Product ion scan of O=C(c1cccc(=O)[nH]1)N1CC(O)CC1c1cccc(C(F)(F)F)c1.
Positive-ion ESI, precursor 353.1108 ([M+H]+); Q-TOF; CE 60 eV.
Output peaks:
+++ (over 30%): 94.0290 [C5H4NO+] | ++ (5 to 30%): 66.0341 [C4H4N+], 122.0242 [C6H4NO2+], 128.0623 [C10H8+], 177.0516 | + (up to 5%): 80.0499 [C5H6N+], 108.0445, 163.0502 [C8H7N2O2+]
Collision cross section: 175.4
